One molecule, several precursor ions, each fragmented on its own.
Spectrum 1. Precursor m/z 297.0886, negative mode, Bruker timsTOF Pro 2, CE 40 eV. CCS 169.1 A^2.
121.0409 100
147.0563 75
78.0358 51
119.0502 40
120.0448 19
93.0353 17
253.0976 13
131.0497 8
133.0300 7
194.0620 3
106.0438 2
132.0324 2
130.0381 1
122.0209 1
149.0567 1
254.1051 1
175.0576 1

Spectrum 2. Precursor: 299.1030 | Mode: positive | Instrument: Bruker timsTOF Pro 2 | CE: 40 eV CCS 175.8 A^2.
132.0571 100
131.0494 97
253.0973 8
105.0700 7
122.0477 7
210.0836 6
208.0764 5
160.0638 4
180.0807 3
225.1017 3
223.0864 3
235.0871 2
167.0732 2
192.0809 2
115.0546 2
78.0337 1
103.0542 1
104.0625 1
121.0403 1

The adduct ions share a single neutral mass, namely 298.0959 from 297.0886 as [M-H]-, 298.0957 from 299.1030 as [M+H]+.
Question: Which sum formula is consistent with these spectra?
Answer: C16H14N2O4
Question: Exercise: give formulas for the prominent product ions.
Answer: from the [M-H]- precursor, 147.0563 C8H7N2O-, 121.0409 C6H5N2O-, 119.0502 C8H7O-, 93.0353 C6H5O-, 78.0358 C5H4N-
Question: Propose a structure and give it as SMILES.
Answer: O=C(NC1COc2ccccc2C1)c1ccc(C(=O)O)nc1
